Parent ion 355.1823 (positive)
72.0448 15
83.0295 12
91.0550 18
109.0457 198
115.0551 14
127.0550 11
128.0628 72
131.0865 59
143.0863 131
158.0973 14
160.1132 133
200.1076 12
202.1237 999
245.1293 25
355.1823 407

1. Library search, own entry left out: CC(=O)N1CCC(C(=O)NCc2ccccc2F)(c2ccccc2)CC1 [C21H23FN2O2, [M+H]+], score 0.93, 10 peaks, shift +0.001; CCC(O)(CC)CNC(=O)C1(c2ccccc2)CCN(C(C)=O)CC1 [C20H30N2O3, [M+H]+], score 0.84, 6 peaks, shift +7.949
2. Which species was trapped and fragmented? [M+H]+
3. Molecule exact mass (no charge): 354.1744
4. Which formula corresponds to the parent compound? C21H23FN2O2
5. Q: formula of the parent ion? C21H24FN2O2+
6. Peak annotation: 109.0457 C7H6F+
7. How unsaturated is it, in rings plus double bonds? 11
8. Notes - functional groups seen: amide; benzene ring; piperidine; aryl fluoride
9. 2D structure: CC(=O)N1CCC(C(=O)NCc2ccc(F)cc2)(c2ccccc2)CC1
10. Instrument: Bruker timsTOF Pro 2
11. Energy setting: stepped 20/40/60 eV
12. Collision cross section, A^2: 182.8
